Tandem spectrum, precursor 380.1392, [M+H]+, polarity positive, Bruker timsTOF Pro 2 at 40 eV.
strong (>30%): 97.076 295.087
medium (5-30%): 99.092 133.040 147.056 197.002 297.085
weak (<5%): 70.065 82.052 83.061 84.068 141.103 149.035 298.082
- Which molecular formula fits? C16H21N5O4S
- What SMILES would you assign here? O=C(CN1CCN(S(=O)(=O)c2ccc3[nH]c(=O)[nH]c3c2)CC1)NC1CC1
- Best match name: N-cyclopropyl-2-{4-[(2-oxo-2,3-dihydro-1H-1,3-benzodiazol-5-yl)sulfonyl]piperazin-1-yl}acetamide
